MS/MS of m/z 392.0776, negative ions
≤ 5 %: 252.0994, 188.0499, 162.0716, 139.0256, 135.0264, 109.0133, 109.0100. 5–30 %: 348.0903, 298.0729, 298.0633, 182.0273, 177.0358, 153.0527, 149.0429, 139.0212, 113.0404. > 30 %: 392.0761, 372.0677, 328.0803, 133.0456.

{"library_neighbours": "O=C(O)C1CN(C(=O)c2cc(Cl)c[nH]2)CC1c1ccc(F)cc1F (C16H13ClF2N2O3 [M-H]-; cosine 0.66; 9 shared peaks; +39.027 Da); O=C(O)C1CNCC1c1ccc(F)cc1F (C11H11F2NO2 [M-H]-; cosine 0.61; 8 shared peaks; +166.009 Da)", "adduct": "[M-H]-", "candidate_formulas": "C19H17F2NO4S (+0.6 ppm), C12H21ClFNO10 (+2.7 ppm), C17H17ClFN5OS (+5.7 ppm), C9H16ClF4N9S (-6.4 ppm); 162 CHNOPSFCl formulas within 10 ppm", "formula": "C19H17F2NO4S", "precursor_ion": "C19H16F2NO4S-", "fragments": "372.0677 C19H15FNO4S-; 328.0803 C18H15FNO2S-; 133.0456 C9H6F-", "smiles": "O=C(O)C1CN(C(=O)c2cc3c(s2)CCOC3)CC1c1ccc(F)cc1F", "instrument": "Bruker timsTOF Pro 2", "collision_energy": "stepped 20/40/60 eV", "ccs": "204.6"}
